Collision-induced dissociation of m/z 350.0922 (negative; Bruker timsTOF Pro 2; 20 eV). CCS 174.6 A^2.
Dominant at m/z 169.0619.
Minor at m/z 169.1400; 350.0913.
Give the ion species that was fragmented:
[M-H]-
Formula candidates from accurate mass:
C16H18ClN3O4 (+2.5 ppm), C9H20F3N5O2S2 (-4.5 ppm), C9H23ClFN5O2S2 (+8.3 ppm), C9H23ClN3O7P (+9.3 ppm); 96 CHNOPSFCl formulas within 10 ppm
What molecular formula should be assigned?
C16H18ClN3O4
Annotated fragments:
169.0619 C7H9N2O3-
Any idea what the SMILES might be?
CCCCN1C(=O)C(=O)N(CCC(=O)Nc2ccccc2Cl)C1=O
